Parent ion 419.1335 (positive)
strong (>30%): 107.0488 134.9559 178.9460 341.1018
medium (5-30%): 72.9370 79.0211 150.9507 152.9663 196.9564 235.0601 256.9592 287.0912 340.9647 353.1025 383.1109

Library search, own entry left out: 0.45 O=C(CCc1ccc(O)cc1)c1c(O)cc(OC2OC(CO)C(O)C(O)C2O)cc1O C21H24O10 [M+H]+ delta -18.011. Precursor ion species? [M+H-H2O]+. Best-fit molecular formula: C21H24O10. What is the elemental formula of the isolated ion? C21H23O9+. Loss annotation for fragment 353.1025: CH6O3. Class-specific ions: 107.0488 = hydroxybenzyl. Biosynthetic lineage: Shikimates and Phenylpropanoids > Flavonoids > Chalcones. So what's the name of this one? Nothofagin. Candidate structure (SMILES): O=C(CCc1ccc(O)cc1)c1c(O)cc(O)c(C2OC(CO)C(O)C(O)C2O)c1O. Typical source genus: Aspalathus. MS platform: Orbitrap ID-X, MSn scans merged into one pseudo-MS2. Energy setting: stepped or merged NCE 15/20/40/60.
